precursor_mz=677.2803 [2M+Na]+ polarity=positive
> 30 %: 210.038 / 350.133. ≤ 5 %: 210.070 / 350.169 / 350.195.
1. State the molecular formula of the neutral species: C15H17N7O2
2. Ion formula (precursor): C30H34N14NaO4+
3. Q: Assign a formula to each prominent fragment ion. 210.038 C8H5N5NaO+
4. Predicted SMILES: Cc1noc(C)c1CN(C)C(=O)Nc1cnn(-c2ncccn2)c1
5. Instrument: Bruker timsTOF Pro 2
6. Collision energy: 40 eV
7. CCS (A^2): 291.8
